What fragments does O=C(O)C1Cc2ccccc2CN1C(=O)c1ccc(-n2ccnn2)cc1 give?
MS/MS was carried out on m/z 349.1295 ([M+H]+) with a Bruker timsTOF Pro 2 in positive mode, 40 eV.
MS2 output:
mass_to_charge <- c(89.0391, 91.0549, 115.0547, 116.0500, 117.0574, 117.0701, 130.0657, 132.0811, 142.0652, 144.0447, 145.0640, 146.0709, 160.0762, 172.0514, 174.0665, 189.0776, 190.0616, 201.0774, 305.1402, 349.1297)
ab <- c(0.04, 0.12, 0.08, 0.21, 0.06, 0.08, 0.09, 0.15, 0.22, 0.42, 0.14, 0.12, 0.05, 0.11, 0.21, 0.05, 1.00, 0.30, 0.65, 0.11)
ion <- c("C7H5+", "C7H7+", "C9H7+", "C8H6N+", "C8H7N+", "C9H9+", "C9H8N+", "C9H10N+", "C10H8N+", "C9H6NO+", "C10H9O+", "C8H8N3+", "C10H10NO+", "C9H6N3O+", "C9H8N3O+", "C9H9N4O+", NA, "C10H9N4O+", "C18H17N4O+", "C19H17N4O3+")
CCS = 194.9
